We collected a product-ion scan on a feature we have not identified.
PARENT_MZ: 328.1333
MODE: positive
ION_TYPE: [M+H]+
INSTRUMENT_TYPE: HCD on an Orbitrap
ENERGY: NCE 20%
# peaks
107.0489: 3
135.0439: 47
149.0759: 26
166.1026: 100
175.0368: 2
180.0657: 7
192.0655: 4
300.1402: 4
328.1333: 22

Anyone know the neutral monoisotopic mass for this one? 327.1271
What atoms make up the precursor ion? C19H19FNO3+
Propose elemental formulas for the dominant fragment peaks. 300.1402 C18H19FNO2+; 192.0655 C10H10NO3+; 180.0657 C9H10NO3+; 166.1026 C10H13FN+; 149.0759 C10H10F+; 135.0439 C8H7O2+; 107.0489 C7H7O+
Looking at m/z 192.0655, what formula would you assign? C10H10NO3+
Annotated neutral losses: CO (carbon monoxide) to 300.1402
Molecular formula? C19H18FNO3
Sum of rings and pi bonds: 11
Structural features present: amide; benzene ring; aryl fluoride
Identify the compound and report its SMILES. O=C(NCC1(c2ccc(F)cc2)CC1)C1COc2ccccc2O1
